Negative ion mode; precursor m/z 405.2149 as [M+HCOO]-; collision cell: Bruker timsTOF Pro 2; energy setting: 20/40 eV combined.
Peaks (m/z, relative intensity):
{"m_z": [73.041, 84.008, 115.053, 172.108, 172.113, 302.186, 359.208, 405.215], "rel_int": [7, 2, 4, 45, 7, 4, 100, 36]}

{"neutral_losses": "CH2O2 (formic acid from the adduct) to 359.208", "formula": "C19H28N4O3", "smiles": "CNC(=O)NCC1CN(C(=O)NCC2(c3ccccc3)CCC2)CCO1"}
